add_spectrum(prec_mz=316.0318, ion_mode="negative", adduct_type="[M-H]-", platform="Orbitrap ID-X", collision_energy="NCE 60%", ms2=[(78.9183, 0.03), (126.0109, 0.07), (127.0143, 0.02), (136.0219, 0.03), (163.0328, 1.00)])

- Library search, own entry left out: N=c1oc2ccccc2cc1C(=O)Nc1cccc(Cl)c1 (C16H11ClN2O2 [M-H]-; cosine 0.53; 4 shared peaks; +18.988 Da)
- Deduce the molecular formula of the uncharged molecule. C15H12ClN3OS
- Translate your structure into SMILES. Cc1cccc2sc(NC(=O)Nc3ccc(Cl)cc3)nc12
